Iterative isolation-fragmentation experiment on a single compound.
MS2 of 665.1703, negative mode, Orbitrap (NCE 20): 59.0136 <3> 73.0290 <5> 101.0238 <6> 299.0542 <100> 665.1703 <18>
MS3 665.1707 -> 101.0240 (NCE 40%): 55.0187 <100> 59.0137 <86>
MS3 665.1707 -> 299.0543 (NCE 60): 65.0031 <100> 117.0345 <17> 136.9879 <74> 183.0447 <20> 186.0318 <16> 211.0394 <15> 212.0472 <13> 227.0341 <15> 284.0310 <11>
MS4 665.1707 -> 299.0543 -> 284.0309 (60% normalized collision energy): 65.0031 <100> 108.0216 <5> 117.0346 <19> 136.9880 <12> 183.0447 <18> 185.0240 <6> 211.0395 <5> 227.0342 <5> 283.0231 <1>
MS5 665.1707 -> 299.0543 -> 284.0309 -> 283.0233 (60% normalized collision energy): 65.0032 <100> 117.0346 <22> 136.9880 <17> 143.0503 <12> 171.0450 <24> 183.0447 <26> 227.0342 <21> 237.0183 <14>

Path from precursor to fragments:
C30H33O17- -(C26H28O14)-> C4H5O3-
C30H33O17- -(C14H22O11)-> C16H11O6- -(CH3)-> C15H8O6- -(H)-> C15H7O6-
- Which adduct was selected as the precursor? [M-H]-
- Formula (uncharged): C30H34O17
- Biosynthetic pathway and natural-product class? Shikimates and Phenylpropanoids; Flavonoids
- Identify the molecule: 7-[2-O-(6-O-Acetyl-beta-D-allopyranosyl)-beta-D-glucopyranosyloxy]-5,8-dihydroxy-4'-methoxyflavone
- Output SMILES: COc1ccc(-c2cc(=O)c3c(O)cc(OC4OC(CO)C(O)C(O)C4OC4OC(COC(C)=O)C(O)C(O)C4O)c(O)c3o2)cc1
- Anyone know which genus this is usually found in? Sideritis
